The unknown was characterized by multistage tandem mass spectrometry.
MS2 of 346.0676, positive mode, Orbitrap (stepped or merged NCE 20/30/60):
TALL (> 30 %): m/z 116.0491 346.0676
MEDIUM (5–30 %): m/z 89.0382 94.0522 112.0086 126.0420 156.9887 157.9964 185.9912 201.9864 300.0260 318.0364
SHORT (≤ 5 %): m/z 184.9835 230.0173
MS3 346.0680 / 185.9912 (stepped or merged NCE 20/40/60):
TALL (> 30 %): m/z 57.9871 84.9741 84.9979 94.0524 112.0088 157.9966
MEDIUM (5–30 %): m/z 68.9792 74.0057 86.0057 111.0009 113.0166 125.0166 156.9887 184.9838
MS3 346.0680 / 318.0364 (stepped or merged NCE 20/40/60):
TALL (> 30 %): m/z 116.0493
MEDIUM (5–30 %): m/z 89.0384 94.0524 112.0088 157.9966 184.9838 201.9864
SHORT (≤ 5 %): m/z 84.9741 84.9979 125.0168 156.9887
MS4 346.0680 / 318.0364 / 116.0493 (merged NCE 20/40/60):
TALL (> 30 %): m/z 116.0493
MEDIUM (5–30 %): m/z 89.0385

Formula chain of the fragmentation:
C16H16N3O2S2+, minus C10H10NO gives C6H6N2OS2+
C16H16N3O2S2+, minus C2H4 gives C14H12N3O2S2+, minus C6H6N2O2S2 gives C8H6N+
Adduct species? [M+H]+. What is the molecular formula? C16H15N3O2S2. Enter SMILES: c1(C#N)ccc(CSc2nc(SC)ncc2C(=O)OCC)cc1.
